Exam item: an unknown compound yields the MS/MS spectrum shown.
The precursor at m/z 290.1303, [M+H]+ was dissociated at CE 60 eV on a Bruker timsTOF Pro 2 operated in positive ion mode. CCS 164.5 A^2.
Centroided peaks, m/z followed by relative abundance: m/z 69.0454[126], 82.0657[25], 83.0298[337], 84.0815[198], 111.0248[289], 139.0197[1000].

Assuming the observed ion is [M+H]+, M is 290.1303 - 1.0073 = 289.1230 Da.
Elemental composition C15H16FN3O2 (+1.3 ppm, RDBE 9), picked from 26 formulas within 10 ppm.
Here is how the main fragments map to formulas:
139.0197 C7H4FO2+, loss of C8H13N3
111.0248 C6H4FO+, loss of C9H13N3O
84.0815 C5H10N+, loss of C10H7FN2O2; tetrahydropyridinium (piperidine type)
83.0298 C5H4F+, loss of C10H13N3O2
69.0454 C3H5N2+, loss of C12H12FNO2
For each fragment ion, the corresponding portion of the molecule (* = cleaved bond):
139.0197 *C(=O)c1ccc(F)cc1O
111.0248 *c1ccc(F)cc1O
84.0815 *C1CCN(*)CC1
69.0454 *n1ccnc1
Conclusion: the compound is c1cc(F)cc(O)c1C(=O)N1CCC(n2ccnc2)CC1, formula C15H16FN3O2.
